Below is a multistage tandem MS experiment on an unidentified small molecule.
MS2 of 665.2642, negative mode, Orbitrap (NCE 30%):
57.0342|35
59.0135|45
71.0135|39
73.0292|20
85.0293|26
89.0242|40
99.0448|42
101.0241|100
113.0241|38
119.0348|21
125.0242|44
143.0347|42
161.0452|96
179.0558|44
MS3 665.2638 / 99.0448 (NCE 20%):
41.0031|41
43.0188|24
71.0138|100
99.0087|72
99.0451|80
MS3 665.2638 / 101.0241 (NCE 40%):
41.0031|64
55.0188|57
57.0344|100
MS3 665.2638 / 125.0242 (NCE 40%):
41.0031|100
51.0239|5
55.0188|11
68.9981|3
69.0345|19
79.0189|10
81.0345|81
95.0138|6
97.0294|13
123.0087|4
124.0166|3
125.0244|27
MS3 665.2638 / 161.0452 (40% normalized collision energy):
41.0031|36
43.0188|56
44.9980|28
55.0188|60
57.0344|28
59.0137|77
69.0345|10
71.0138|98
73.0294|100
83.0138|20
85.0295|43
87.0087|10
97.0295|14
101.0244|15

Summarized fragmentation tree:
C29H45O17-, minus C24H38O15 gives C5H7O2-
C29H45O17-, minus C25H40O14 gives C4H5O3-
C29H45O17-, minus C23H40O14 gives C6H5O3-
C29H45O17-, minus C23H36O12 gives C6H9O5-
ADDUCT	[M-H]-
FORMULA	C29H46O17
CLASS	Saccharolipids
SMILES	C=CC(C)(CCC=C(C)C(=O)OC)OC1OC(COC(=O)CC(C)(O)CC(=O)O)C(OC2OC(CO)C(O)C(O)C2O)C(O)C1O
